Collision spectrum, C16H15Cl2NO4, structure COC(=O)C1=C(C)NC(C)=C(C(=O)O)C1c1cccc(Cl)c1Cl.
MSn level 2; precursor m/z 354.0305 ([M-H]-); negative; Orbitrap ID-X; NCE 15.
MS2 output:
Big peaks [above 30% of base peak]: [208.0597]
Mid-size peaks [5-30%]: [150.0548,164.0703]
